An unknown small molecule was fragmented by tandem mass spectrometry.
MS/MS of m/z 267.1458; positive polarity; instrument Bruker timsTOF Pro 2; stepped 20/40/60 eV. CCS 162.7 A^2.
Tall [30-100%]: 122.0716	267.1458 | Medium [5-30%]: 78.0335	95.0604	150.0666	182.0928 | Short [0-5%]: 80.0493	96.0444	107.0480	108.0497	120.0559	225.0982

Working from [M+H]+: M = 267.1458 - 1.0073 = 266.1385 Da.
Formula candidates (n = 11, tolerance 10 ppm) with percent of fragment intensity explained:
C12H18N4O3 +2.4 ppm, 96%
C10H23N2O4P -3.8 ppm, 74%
C11H23ClN2O3 -4.5 ppm, 74%
C10H15FN8 -6.9 ppm, 73%
C12H21ClF2N2 +9.0 ppm, 43%
Record: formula C12H18N4O3; mass accuracy +2.4 ppm; RDBE 6; chosen by fragment support.
Sub-formulas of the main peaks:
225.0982 C9H13N4O3+, loss of propene (C3H6)
182.0928 C8H12N3O2+, loss of C4H7NO
150.0666 C7H8N3O+, loss of C5H11NO2
122.0716 C6H8N3+, loss of C6H11NO3
120.0559 C6H6N3+, loss of C6H13NO3
So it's COC(=O)C1CCc2nnc(C(=O)NC(C)C)n2C1, which fits C12H18N4O3.
